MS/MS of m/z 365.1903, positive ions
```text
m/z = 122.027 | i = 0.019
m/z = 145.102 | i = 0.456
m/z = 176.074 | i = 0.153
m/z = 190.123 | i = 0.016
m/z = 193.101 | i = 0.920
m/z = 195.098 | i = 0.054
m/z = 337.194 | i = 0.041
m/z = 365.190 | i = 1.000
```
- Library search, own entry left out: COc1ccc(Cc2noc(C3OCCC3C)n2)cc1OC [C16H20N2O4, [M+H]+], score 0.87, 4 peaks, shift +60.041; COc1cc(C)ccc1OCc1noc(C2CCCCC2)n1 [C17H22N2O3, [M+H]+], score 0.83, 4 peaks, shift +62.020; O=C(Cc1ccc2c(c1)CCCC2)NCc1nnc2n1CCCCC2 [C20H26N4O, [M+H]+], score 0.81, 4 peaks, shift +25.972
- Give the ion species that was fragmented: [M+H]+
- Neutral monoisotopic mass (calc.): 364.1821
- What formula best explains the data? C19H28N2O3S
- What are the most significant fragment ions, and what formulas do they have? 337.194 C18H29N2O2S+, 176.074 C7H14NO2S+, 145.102 C11H13+
- Propose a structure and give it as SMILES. C1CCCc2ccc(CC(=O)NC3CCN(S(=O)(=O)CC)CC3)cc21
- Which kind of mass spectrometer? Bruker timsTOF Pro 2
- Energy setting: 20 eV
- CCS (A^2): 190.5
